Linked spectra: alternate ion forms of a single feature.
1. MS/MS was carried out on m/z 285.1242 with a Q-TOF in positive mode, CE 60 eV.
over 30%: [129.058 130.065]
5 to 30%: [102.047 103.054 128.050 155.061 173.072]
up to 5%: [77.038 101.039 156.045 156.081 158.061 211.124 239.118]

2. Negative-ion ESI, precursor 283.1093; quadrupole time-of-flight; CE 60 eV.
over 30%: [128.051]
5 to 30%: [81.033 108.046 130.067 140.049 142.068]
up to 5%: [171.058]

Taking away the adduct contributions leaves 284.1169 from 285.1242 as [M+H]+, 284.1166 from 283.1093 as [M-H]-.
Formula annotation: C16H16N2O3
What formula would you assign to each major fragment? from the [M+H]+ precursor, 173.072 C10H9N2O+; 155.061 C10H7N2+; 130.065 C9H8N+; 129.058 C9H7N+; 128.050 C9H6N+
Report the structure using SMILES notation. O=C(NC1(C(=O)O)CCCC1)c1ccc2ncccc2c1
